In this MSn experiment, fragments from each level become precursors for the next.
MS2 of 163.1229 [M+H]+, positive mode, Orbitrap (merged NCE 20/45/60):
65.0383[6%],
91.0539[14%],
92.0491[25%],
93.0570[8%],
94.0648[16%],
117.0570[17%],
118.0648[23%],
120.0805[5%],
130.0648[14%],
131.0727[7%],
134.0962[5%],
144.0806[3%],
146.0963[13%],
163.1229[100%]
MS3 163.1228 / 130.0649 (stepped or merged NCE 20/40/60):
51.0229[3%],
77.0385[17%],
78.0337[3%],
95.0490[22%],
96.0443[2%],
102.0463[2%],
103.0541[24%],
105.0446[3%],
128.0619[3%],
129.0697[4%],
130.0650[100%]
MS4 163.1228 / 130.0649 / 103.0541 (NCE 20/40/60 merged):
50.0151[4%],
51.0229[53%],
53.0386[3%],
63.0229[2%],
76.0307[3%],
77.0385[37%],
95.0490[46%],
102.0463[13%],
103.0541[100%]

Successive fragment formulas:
C10H15N2+, minus CH7N gives C9H8N+, minus CHN gives C8H7+
- MolecularFormula: C10H14N2
- Give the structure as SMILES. c1cncc(C2CCCCN2)c1
- Producer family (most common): Solanaceae
